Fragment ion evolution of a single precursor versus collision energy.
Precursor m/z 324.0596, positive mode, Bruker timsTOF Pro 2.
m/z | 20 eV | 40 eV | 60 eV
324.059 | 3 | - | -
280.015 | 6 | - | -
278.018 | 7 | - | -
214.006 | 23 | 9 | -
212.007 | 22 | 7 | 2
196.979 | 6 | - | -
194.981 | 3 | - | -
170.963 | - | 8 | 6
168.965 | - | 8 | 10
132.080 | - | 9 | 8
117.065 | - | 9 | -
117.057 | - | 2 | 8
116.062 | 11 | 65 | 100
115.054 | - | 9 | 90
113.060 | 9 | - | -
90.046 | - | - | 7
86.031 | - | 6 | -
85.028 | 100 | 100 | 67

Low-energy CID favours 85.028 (C4H5O2+), whereas high-energy CID favours 116.062 (C9H8+).
1. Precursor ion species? [M+H]+
2. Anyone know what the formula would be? C15H18BrNO2
3. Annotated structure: CCOC1CC1C(=O)NC1CC1c1ccccc1Br
